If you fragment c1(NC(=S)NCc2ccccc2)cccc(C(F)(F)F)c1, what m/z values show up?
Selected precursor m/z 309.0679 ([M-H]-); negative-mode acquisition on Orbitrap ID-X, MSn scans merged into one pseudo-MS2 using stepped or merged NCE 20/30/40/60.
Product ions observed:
strong (30-100%): 160.0378 [C7H5F3N-]
medium (5-30%): 49.0083, 57.9756 [CNS-], 66.9989, 100.0193, 120.0256 [C7H3FN-], 148.0226 [C8H6NS-], 309.0684 [C15H12F3N2S-]
